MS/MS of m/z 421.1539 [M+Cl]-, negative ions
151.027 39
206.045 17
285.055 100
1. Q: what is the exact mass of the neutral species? 386.1842
2. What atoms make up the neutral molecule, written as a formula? C21H26N2O5
3. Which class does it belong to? Benzoxazines / Benzoxazinones
4. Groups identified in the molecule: lactam; phenol; alcohol; methoxy; secondary amine; benzene ring
5. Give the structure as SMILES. COc1ccc(CC(C)(C)NCC(O)c2cc(O)cc3c2OCC(=O)N3)cc1
6. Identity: Olodaterol
7. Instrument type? Orbitrap ID-X
8. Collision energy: 60% (normalized)
